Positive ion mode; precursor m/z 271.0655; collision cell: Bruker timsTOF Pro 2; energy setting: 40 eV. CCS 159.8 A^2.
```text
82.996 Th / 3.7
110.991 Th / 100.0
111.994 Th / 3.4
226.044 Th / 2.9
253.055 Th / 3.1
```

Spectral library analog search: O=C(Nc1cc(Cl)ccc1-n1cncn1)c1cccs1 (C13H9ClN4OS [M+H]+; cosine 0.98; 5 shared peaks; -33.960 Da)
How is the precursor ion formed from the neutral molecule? [M+H]+
Formula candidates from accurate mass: C9H13ClF2N2O3 (-0.2 ppm), C13H10N4OS (+2.6 ppm), C11H15N2O2PS (-3.6 ppm), C9H18O5S2 (-5.0 ppm), C8H16FN2O3PS (-7.8 ppm); 33 CHNOPSFCl formulas within 10 ppm
Give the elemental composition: C13H10N4OS
Main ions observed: 253.055 C13H9N4S+, 110.991 C5H3OS+, 82.996 C4H3S+
Determine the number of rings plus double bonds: 11
Which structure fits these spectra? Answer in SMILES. O=C(Nc1ccccc1-n1cncn1)c1cccs1
